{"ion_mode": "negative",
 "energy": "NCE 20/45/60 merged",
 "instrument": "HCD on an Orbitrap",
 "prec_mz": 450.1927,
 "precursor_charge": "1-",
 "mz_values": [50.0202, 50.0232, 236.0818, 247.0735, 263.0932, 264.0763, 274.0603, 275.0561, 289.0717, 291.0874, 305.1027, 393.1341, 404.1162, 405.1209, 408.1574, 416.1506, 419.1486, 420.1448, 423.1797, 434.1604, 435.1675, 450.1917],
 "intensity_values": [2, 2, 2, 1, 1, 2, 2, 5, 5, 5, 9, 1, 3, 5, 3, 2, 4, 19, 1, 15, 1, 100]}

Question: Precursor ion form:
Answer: [M-H]-
Question: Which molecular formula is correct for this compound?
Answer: C27H25N5O2
Question: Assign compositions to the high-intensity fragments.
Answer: 434.1604 C26H20N5O2-, 420.1448 C25H18N5O2-, 305.1027 C17H13N4O2-, 291.0874 C16H11N4O2-, 289.0717 C16H9N4O2-
Question: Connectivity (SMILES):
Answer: COc1ccc2c(Nc3cc(NC(=O)c4cccc(C(C)(C)C#N)c4)ccc3C)ncnc2c1
